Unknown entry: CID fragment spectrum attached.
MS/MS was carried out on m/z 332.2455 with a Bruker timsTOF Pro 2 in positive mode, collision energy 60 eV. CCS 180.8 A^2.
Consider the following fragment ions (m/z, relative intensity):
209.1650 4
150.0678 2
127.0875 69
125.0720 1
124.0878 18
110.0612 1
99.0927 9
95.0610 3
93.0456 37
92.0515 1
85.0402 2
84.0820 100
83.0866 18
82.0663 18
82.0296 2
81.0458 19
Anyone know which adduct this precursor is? [M+H]+. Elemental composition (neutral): C18H29N5O. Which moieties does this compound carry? tertiary amine; urea; pyrrolidine. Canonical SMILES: CN(Cc1cnccn1)C(=O)NCC1CCCN1C1CCCCC1.
